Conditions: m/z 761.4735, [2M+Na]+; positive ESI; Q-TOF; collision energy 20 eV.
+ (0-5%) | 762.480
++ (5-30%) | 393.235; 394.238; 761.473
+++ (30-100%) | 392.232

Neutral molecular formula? C22H31N3O2
Precursor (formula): C44H62N6NaO4+
